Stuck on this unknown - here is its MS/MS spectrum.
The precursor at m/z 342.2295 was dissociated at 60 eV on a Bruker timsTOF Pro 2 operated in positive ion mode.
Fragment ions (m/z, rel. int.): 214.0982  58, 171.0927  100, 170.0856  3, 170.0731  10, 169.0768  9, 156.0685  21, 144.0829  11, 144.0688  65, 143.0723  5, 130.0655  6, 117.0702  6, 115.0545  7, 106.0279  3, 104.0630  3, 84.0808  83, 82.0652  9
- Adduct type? [M+H]+
- Best-fit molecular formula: C19H27N5O
- In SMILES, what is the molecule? CC(NC(=O)N1CCCC(N(C)C)C1)c1cccc(-n2ccnc2)c1
- What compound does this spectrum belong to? 3-(dimethylamino)-N-{1-[3-(1H-imidazol-1-yl)phenyl]ethyl}piperidine-1-carboxamide
